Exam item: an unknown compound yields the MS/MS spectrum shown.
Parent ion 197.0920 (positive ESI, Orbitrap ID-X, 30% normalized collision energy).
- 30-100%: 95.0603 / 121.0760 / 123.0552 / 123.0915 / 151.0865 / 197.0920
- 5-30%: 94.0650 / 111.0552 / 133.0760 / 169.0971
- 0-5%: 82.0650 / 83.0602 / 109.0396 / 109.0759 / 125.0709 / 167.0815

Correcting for [M+H]+, the parent compound comes out at 197.0920 - 1.0073 = 196.0847 Da.
Q: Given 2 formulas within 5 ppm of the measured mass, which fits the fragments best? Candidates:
C9H12N2O3 -0.4 ppm, 100%
C7H14F2N2S +0.8 ppm, 2%
m/z 151.0865 cannot arise from C7H14F2N2S, but from C9H12N2O3 it is readily C8H11N2O+.
Selected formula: C9H12N2O3 (error -0.4 ppm, RDBE 5).
Which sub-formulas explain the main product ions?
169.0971 C8H13N2O2+, loss of carbon monoxide (CO)
151.0865 C8H11N2O+, loss of formic acid (or H2O + CO) (CH2O2)
133.0760 C8H9N2+, loss of CH4O3
123.0915 C7H11N2+, loss of C2H2O3
123.0552 C6H7N2O+, loss of C3H6O2 (methyl acetate or propionic acid)
121.0760 C7H9N2+, loss of C2H4O3
95.0603 C5H7N2+, loss of C4H6O3
Possible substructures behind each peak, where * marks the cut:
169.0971 *CC(c1cnn(C)c1)C(*)C(=O)O
151.0865 *C1OCCC1c1cnn(C)c1
123.0915 *CCC(*)c1cnn(C)c1
121.0760 *CCC(*)c1cnn(C)c1
The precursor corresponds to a C9H12N2O3 species with structure Cn1cc(C2CCOC2C(=O)O)cn1.
